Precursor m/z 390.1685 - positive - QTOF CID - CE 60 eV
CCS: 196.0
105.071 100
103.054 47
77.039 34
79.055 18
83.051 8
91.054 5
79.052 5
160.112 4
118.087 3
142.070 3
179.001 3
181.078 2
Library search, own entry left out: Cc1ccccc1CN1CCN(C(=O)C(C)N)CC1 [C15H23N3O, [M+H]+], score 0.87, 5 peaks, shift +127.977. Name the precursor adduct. [M+Na]+. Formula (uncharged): C22H25NO4. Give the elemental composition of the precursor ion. C22H25NNaO4+. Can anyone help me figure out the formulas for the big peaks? 105.071 C8H9+, 103.054 C8H7+, 77.039 C6H5+. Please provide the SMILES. Cc1ccccc1COC(C)C(=O)N1CC(C(=O)O)C(c2ccccc2)C1.
